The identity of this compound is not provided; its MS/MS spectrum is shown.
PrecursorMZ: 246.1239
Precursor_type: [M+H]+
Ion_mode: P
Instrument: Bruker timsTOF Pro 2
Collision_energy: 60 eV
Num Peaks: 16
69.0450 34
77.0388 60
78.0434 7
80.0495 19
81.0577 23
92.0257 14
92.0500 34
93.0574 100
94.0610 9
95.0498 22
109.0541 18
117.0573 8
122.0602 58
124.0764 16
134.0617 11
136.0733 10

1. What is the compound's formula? C13H15N3O2
2. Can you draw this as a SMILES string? COc1ccc(NC(=O)CCn2cccn2)cc1
